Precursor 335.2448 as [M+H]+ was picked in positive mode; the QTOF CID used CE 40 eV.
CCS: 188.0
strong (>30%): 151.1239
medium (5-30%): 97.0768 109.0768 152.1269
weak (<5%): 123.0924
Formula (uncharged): C18H30N4O2. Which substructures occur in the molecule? amide; tertiary amine; piperazine; pyrazole. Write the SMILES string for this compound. Cn1cc(CN2CCN(C(=O)C3CCCO3)CC2)c(C(C)(C)C)n1.
